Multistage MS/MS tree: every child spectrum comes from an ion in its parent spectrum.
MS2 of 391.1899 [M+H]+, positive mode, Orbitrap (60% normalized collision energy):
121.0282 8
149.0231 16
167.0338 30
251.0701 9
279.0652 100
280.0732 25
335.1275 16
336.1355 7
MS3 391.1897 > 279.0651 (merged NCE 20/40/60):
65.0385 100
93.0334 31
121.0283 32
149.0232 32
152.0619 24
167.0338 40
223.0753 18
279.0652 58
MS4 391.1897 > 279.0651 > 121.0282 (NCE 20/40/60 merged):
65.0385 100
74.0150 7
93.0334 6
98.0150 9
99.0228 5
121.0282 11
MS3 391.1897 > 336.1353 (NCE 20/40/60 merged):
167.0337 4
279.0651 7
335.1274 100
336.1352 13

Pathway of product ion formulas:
C25H27O4+ -(C8H16)-> C17H11O4+
C25H27O4+ -(C4H7)-> C21H20O4+
- Neutral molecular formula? C25H26O4
- Enter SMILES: CC(C)=CCc1cc(-c2cc(=O)c3cc(CC=C(C)C)c(O)cc3o2)ccc1O
- Known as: Licoflavone B
